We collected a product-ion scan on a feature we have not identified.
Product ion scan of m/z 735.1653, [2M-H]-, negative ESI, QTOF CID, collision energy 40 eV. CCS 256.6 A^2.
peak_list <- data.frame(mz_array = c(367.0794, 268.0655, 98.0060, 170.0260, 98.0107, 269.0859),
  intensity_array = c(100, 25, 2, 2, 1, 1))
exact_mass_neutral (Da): 368.0864. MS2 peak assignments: 367.0794 C16H19N2O4S2-, 268.0655 C12H14NO4S-. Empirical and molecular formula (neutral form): C16H20N2O4S2. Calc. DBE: 8. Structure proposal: CCC(C)(NS(=O)(=O)Cc1cccc(C(=O)O)c1)c1nc(C)cs1.
